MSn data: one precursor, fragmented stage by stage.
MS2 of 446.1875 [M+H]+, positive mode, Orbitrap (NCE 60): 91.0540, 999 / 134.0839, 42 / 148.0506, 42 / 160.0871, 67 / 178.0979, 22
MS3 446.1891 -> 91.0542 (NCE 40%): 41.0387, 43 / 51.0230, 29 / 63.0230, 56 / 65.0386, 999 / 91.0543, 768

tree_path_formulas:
C26H25FN3O3+ -(C19H18FN3O3)-> C7H7+
Q: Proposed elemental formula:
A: C26H24FN3O3
Q: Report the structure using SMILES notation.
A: O=C(O)c1cnc(CN(Cc2ccc(F)cc2)Cc2ccc(OCc3ccccc3)cc2)[nH]1
